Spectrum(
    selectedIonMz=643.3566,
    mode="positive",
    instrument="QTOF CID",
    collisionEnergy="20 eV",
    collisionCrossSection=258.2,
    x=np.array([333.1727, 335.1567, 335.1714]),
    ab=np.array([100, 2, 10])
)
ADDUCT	[2M+Na]+
FORMULA	C15H26N4OS
PRECURSOR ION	C30H52N8NaO2S2+
FRAGMENTS	333.1727 C15H26N4NaOS+
